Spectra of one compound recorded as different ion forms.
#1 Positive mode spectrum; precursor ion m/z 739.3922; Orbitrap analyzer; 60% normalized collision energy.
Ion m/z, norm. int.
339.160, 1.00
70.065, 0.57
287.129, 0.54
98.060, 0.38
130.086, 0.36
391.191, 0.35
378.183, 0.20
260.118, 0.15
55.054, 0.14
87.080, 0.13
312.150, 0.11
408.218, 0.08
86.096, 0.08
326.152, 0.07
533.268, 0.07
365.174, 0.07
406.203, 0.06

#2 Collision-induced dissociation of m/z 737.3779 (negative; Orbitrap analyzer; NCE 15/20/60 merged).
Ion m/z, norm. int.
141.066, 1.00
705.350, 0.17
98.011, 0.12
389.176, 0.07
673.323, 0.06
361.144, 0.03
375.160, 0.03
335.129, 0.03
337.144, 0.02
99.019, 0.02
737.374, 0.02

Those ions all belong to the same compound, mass 738.3849 from 739.3922 as [M+H]+; 738.3852 from 737.3779 as [M-H]-.
formula	C40H50N8O6
fragments	from the [M-H]- precursor, 705.350 C39H45N8O5-, 673.323 C38H41N8O4-
class	Carboxylic acids and derivatives / Amino acids, peptides, and analogues
smiles	N(C(=O)OC)C(C(=O)N1CCCC1c1ncc(-c2ccc(-c3ccc(-c4cnc(C5CCCN5C(=O)C(NC(=O)OC)C(C)C)[nH]4)cc3)cc2)[nH]1)C(C)C
name	Daclatasvir
